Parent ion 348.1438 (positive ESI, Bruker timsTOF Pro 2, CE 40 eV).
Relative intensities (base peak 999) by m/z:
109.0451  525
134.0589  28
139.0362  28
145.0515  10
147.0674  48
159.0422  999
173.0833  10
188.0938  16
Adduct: [M+H]+. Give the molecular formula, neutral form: C17H16F3N5. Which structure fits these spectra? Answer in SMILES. N#Cc1nccnc1N1CCN(C(c2ccccc2)C(F)(F)F)CC1.
